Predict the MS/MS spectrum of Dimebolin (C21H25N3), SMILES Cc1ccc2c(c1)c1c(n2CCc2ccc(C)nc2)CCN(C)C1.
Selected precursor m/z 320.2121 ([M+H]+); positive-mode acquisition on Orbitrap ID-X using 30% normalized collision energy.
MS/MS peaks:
++ 5-30%: m/z 120.080 [C8H10N+] 262.146 [C18H18N2+]
+++ above 30% of base peak: m/z 277.170 [C19H21N2+]
